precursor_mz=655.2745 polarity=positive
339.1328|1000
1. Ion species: [2M+Na]+
2. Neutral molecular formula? C17H20N2O4
3. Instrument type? Bruker timsTOF Pro 2
4. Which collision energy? 40 eV
5. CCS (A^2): 256.5
